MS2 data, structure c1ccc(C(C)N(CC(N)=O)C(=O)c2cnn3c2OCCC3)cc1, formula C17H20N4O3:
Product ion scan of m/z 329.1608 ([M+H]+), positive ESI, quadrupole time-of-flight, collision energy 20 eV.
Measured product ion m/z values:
225.099 223 C9H13N4O3+
208.073 692 C9H10N3O3+
180.077 33 C8H10N3O2+
177.056 48
151.052 999 C7H7N2O2+
123.019 46 C5H3N2O2+
105.070 302 C8H9+
Collision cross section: 254.3
